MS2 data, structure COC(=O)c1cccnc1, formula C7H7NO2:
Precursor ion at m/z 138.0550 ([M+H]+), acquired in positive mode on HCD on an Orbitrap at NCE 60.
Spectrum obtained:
<Mz>96.044 79.041 78.033 52.031 80.049 51.023 68.049 52.018 138.055 108.044 124.039 53.038 111.031 67.041 95.036</Mz>
<i>100 76 46 15 9 9 8 7 6 5 5 4 3 2 2</i>
<ion>"C5H6NO+" "C5H5N+" "C5H4N+" "" "C5H6N+" "" "" "" "C7H8NO2+" "C6H6NO+" "C6H6NO2+" "" "" "" "C5H5NO+"</ion>
